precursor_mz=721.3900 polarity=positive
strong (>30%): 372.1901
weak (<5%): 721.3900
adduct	[2M+Na]+
formula	C18H27N3O4
fragments	372.1901 C18H27N3NaO4+
instrument	Bruker timsTOF Pro 2
collision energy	20 eV
ccs	257.3
